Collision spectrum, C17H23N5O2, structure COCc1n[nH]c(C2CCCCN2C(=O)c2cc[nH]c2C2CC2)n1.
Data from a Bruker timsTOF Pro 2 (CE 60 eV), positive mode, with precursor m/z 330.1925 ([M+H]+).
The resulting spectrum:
m/z | Abund | annotation
:--- | :--- | :---
148.088 | 22 | C8H10N3+
134.061 | 71 | C8H8NO+
114.067 | 86 | C4H8N3O+
106.066 | 1000 | C7H8N+
105.058 | 51 | C7H7N+
84.082 | 235 | C5H10N+
82.041 | 273 | C3H4N3+
80.050 | 21 | C5H6N+
79.055 | 388 | 
77.039 | 325 | C6H5+
